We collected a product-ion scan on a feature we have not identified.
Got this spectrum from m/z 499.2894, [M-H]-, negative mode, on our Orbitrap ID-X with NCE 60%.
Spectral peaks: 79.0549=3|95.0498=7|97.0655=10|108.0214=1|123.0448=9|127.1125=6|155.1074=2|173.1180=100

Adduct [M-H]- -> M = 499.2894 + 1.0073 = 500.2967 Da
5 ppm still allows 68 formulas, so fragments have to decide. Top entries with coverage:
C27H45FO5S -1.0 ppm, 100%
C23H36N10O3 -1.0 ppm, 100%
C30H44O4S +1.3 ppm, 100%
C22H40N6O7 +1.7 ppm, 100%
C26H44O9 -3.7 ppm, 100%
Equal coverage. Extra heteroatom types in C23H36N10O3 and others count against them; C26H44O9 stands (-3.7 ppm, RDBE 5).
My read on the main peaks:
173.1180 C9H17O3-, loss of C17H26O6
127.1125 C8H15O-, loss of C18H28O8
123.0448 C7H7O2-, loss of C19H36O7
97.0655 C6H9O-, loss of C20H34O8
95.0498 C6H7O-, loss of C20H36O8
Fragment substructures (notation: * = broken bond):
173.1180 *OCCCCCCCCC(=O)O
Name: Mupirocin; Formula: C26H44O9; SMILES: C(CCCCCCC(=O)O)COC(=O)C=C(C)CC1OCC(CC2OC2C(C)C(C)O)C(O)C1O
